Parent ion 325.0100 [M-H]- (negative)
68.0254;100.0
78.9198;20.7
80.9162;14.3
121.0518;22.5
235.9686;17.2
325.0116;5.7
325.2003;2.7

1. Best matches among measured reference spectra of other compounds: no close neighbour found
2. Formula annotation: C12H12BrFN4O
3. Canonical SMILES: CC(C(=O)NCc1cc(Br)ccc1F)n1cncn1
4. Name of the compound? N-[(5-bromo-2-fluorophenyl)methyl]-2-(1H-1,2,4-triazol-1-yl)propanamide
5. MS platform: Bruker timsTOF Pro 2
6. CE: stepped 20/40/60 eV
7. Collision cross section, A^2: 164.0
